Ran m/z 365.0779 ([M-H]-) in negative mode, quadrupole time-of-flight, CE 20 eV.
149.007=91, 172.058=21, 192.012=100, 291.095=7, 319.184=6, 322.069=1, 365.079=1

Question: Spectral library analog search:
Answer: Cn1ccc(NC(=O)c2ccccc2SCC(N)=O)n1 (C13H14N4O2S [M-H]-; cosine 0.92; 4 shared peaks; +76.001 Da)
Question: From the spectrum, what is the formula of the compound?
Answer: C17H16F2N2O3S
Question: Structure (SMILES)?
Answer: Cc1ccc(NC(=O)c2ccccc2SCC(N)=O)cc1OC(F)F
